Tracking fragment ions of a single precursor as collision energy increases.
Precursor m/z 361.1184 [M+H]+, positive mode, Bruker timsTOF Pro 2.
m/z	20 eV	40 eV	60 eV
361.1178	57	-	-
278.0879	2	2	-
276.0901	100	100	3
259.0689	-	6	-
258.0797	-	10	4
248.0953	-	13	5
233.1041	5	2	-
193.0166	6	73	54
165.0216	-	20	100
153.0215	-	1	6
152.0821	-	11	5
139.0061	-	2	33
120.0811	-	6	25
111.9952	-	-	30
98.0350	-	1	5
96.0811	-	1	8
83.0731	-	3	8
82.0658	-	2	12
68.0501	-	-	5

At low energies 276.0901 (C14H15ClN3O+) dominates the spectrum; 165.0216 (C8H6ClN2+) does so at high energies.
Fragments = 276.0901 C14H15ClN3O+; 248.0953 C13H15ClN3+; 193.0166 C9H6ClN2O+; 165.0216 C8H6ClN2+; 152.0821 C7H10N3O+; 82.0658 C5H8N+
Formula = C16H17ClN6O2
Smiles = O=c1nc(C2CCCCN2Cc2cc(=O)n3cc(Cl)ccc3n2)[nH][nH]1
